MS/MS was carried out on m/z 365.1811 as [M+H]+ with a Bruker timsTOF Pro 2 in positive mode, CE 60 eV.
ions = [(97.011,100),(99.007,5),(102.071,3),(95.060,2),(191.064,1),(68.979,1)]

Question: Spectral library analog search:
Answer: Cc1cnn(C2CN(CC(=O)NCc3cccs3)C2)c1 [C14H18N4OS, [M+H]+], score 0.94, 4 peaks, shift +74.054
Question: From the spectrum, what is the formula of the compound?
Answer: C18H25FN4OS
Question: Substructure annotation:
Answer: amide; tertiary amine; pyrrolidine; thiophene; pyrazole
Question: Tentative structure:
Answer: CN(CC1CC(F)CN1Cc1cccs1)C(=O)CCc1cnn(C)c1
